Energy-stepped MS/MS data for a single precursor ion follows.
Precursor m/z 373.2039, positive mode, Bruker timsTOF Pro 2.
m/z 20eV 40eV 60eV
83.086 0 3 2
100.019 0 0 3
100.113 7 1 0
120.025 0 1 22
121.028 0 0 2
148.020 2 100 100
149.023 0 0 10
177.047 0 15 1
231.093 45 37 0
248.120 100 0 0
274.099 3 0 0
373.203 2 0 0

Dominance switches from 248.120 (C13H15FN3O+) to 148.020 (C8H3FNO+) across the collision energy range.
Selected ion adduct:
[M+H]+
Fragmentation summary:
248.120 C13H15FN3O+, 231.093 C13H12FN2O+, 177.047 C9H6FN2O+, 148.020 C8H3FNO+, 120.025 C7H3FN+
From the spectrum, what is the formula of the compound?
C20H25FN4O2
Top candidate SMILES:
N#Cc1cc(C(=O)N2CCC(NC(=O)NC3CCCCC3)CC2)ccc1F
